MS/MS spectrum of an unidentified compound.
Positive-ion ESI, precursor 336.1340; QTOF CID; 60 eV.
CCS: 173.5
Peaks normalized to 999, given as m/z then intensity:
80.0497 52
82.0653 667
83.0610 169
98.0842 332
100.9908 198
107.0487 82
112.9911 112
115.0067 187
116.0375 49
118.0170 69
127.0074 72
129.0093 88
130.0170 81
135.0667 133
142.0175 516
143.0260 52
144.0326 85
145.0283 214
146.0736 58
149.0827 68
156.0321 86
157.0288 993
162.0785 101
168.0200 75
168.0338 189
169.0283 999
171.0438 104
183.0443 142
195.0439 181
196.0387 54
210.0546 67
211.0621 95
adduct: [M+H]+
formula: C14H18ClN7O
smiles: CN1CCN(c2ncnc(N)c2Cl)CC1c1nc(C2CC2)no1
